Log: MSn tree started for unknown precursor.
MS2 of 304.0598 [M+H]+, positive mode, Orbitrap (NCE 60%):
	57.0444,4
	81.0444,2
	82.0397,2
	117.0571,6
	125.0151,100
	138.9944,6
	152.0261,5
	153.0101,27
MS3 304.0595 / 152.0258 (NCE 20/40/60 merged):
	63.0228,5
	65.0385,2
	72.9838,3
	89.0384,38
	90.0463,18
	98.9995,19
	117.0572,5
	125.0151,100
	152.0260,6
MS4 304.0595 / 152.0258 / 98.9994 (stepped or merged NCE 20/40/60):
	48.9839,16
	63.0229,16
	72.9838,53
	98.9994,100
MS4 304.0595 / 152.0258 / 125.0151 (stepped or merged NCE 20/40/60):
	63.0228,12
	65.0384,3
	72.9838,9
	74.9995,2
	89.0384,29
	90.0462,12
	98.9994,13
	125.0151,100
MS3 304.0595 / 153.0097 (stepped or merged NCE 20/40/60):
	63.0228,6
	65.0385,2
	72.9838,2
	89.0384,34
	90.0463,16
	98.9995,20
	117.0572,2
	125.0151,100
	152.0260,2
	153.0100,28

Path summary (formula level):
C13H11ClN5O2+, minus C5H5N5O gives C8H6ClO+
Formula	C13H10ClN5O2
Smiles	Cn1nnc2c(=O)n(CC(=O)c3ccc(Cl)cc3)cnc21
